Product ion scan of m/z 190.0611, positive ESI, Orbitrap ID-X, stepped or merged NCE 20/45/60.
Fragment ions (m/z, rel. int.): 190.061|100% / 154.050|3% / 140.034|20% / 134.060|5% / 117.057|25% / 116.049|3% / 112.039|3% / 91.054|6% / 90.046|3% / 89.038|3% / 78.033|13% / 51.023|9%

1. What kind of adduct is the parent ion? [M+H]+
2. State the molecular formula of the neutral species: C9H7N3O2
3. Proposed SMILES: C(=O)(O)c1ccc(-n2cccn2)nc1
4. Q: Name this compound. 6-(1H-pyrazol-1-yl)nicotinic acid
